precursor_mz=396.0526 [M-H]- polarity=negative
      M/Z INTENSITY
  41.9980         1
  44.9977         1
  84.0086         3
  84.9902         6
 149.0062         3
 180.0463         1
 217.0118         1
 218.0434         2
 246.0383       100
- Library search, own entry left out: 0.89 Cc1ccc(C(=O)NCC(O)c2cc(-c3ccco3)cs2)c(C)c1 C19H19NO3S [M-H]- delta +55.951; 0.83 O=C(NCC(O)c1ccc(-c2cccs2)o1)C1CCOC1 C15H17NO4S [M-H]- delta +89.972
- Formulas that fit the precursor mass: C18H14F3NO4S (+0.8 ppm), C19H8ClN9 (+1.9 ppm), C15H15F4NO5S (-2.1 ppm), C13H15ClF3N5O2S (+2.9 ppm), C15H12F5NO6 (+3.5 ppm); 95 CHNOPSFCl formulas within 5 ppm
- Assigned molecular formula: C18H14F3NO4S
- Deduce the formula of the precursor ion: C18H13F3NO4S-
- Which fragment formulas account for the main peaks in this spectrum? 246.0383 C16H8NS-, 84.9902 CF3O-, 84.0086 C3H2NO2-
- SMILES: O=C(NCC(O)c1ccc(-c2cccs2)o1)c1ccc(OC(F)(F)F)cc1
- MS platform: Orbitrap ID-X
- CE: NCE 30%
